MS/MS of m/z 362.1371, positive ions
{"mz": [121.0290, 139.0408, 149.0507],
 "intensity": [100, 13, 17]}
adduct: [M+NH4]+
neutral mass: 344.1042
candidate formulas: C15H18F6S (-0.2 ppm), C14H20N2O6S (-2.7 ppm), C10H22ClFN6S2 (+3.7 ppm), C16H22Cl2N2O2 (-7.4 ppm); 91 CHNOPSFCl formulas within 10 ppm
formula: C14H20N2O6S
fragments: 149.0507 C5H11NO2S+, 121.0290 C7H5O2+
smiles: OC(=O)c1cc(CN(C)C(=O)C2CCCN2S(C)(=O)=O)oc1C
instrument: Bruker timsTOF Pro 2
collision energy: 60 eV
ccs: 249.8
